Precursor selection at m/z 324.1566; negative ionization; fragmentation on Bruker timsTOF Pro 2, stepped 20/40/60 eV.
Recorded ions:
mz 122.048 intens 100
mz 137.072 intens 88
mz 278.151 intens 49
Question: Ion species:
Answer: [M+HCOO]-
Question: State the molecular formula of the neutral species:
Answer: C14H21N3O3
Question: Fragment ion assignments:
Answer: 278.151 C14H20N3O3-; 137.072 C7H9N2O-; 122.048 C6H6N2O-
Question: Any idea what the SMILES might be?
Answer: COc1ncc(C)cc1NC(=O)NC1(C)CCOCC1
